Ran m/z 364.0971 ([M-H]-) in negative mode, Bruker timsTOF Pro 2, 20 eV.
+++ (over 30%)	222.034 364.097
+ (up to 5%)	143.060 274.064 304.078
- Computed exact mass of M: 365.1045
- What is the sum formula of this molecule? C16H19N3O5S
- Can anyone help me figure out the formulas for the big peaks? 222.034 C9H8N3O2S-
- What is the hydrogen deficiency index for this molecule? 9
- Present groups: carboxylic acid, sulfonamide, benzene ring, pyrazole
- Annotated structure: O=C(O)CC1(NS(=O)(=O)c2cnn(-c3ccccc3)c2)CCOCC1
